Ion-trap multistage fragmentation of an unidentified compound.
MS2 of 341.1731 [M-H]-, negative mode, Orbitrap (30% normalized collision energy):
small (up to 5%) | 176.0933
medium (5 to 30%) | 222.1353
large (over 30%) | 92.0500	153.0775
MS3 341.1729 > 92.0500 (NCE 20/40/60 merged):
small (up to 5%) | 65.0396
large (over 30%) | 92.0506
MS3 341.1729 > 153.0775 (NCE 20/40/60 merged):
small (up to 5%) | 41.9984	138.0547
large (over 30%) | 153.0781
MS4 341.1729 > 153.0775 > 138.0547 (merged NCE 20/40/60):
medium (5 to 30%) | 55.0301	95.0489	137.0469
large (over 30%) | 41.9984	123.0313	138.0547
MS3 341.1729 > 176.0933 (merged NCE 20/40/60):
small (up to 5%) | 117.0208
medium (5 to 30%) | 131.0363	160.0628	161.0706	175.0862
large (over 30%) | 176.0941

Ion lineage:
C17H21N6O2- -(C11H15N5O2)-> C6H6N-
C17H21N6O2- -(C9H11NO2)-> C8H10N5-
Predicted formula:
C17H22N6O2
2D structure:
CN(C)c1nc(N2CCOCC2)ncc1NC(=O)Nc1ccccc1
